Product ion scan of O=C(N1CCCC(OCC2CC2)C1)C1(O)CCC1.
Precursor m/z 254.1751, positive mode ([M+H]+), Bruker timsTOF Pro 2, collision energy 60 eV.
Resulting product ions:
84.0809 100 C5H10N+
94.0651 13 C6H8N+
71.0486 11 C4H7O+
105.0697 7 C8H9+
124.0771 7 C7H10NO+
91.0546 6 C7H7+
81.0698 6 C6H9+
130.0675 6
108.0816 6 C7H10N+
69.0562 5 C4H7N+
80.0485 5 C5H6N+
103.0571 5
CCS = 155.7
